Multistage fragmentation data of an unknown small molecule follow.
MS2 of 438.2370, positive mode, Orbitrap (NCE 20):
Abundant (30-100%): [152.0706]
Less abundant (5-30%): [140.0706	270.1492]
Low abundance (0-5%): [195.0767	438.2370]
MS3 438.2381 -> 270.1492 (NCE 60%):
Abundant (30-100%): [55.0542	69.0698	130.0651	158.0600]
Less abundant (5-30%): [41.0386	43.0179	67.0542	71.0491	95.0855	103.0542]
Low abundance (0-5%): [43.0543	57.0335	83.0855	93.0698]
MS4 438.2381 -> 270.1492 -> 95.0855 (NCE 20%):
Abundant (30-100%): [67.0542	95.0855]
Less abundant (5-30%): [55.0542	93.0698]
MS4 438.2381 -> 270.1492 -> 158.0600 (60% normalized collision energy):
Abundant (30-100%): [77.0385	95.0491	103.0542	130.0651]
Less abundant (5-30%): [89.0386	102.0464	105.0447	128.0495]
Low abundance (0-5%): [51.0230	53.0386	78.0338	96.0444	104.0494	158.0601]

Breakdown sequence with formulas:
C25H32N3O4+ -(C8H12N2O2)-> C17H20NO2+ -(C10H9NO2)-> C7H11+
C25H32N3O4+ -(C8H12N2O2)-> C17H20NO2+ -(C7H12O)-> C10H8NO+
Adduct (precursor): [M+H]+. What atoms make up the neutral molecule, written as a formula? C25H31N3O4. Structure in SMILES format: COc1cc(C)[nH]c(=O)c1CNC(=O)c1c(C)n(C(C)C2CCOCC2)c2ccccc12.
